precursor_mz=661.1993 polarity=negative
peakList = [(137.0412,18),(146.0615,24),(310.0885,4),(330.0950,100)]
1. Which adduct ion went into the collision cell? [2M-H]-
2. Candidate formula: C18H15F2NO3
3. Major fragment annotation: 330.0950 C18H14F2NO3-; 310.0885 C18H13FNO3-; 146.0615 C9H8NO-; 137.0412 C8H6FO-
4. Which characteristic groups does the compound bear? carboxylic acid, amide, benzene ring, aryl fluoride
5. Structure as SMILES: c1ccc2c(c1)C(C(=O)NC(CC(=O)O)c1ccc(F)cc1F)C2
6. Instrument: Bruker timsTOF Pro 2
7. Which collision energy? 20/40/60 eV combined
8. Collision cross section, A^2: 246.7
